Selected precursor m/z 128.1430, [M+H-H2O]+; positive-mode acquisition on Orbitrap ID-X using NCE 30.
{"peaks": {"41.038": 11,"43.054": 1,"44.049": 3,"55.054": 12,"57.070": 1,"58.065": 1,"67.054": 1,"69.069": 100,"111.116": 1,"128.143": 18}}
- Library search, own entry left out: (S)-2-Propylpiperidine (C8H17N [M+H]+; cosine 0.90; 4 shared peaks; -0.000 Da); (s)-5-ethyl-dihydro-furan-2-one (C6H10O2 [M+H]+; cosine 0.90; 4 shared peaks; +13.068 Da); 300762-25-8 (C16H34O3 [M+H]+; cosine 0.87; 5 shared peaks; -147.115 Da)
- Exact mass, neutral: 145.1467
- Candidate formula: C8H19NO
- Fragment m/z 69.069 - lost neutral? C3H9N
- Notes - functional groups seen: alcohol, primary amine
- Predicted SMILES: CC(N)CCCC(C)(C)O
- Name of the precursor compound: heptaminol
